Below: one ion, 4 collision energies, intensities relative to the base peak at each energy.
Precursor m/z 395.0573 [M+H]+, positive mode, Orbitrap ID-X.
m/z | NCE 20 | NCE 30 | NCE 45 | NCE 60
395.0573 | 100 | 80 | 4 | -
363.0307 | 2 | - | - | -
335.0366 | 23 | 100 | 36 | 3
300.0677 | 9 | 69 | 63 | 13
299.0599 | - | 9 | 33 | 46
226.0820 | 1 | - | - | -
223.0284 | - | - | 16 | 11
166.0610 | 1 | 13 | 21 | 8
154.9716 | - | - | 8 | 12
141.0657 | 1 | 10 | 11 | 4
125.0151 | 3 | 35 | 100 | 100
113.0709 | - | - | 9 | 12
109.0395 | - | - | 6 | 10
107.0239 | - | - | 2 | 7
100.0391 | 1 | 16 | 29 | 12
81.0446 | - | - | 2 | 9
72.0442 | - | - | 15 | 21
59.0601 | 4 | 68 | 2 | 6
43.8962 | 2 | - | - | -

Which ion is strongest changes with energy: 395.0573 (C16H16ClN4O4S+) at the low end, 125.0151 (C7H6Cl+) at the high end.
Fragments: 335.0366 C14H12ClN4O2S+; 299.0599 C14H11N4O2S+; 223.0284 C8H7N4O2S+; 125.0151 C7H6Cl+
Formula: C16H15ClN4O4S
Smiles: c1cc(Cl)cc(Sc2nc3c(=O)n(C)c(=O)n(C)c3n2CC(=O)OC)c1
Name: methyl {8-[(3-chlorophenyl)sulfanyl]-1,3-dimethyl-2,6-dioxo-1,2,3,6-tetrahydro-9H-purin-9-yl}acetate
